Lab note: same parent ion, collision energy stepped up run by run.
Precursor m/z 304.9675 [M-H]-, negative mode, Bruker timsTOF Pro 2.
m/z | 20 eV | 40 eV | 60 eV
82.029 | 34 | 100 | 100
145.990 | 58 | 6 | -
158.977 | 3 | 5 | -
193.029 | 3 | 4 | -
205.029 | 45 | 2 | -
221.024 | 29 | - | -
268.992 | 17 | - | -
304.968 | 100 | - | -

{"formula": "C9H8Cl2N4O2S", "smiles": "Clc1cccc(Cl)c1CS(=O)(=O)Nc1nnc[nH]1"}
